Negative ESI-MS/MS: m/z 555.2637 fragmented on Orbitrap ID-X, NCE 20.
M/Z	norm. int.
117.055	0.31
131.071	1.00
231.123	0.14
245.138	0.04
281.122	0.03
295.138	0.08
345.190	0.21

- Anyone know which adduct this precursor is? [M+HCOO]-
- Suggest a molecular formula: C23H42O12
- Top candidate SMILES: CCC(C)C(O)C(=O)OC(C(=O)OC(C(=O)OCC(O)C(O)C(O)C(O)CO)C(C)CC)C(C)C
